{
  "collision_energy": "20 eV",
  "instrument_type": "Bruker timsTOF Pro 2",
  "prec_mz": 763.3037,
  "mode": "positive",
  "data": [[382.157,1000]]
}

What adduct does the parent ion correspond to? [2M+H]+
What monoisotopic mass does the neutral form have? 381.1489
Formula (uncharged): C21H20FN3O3
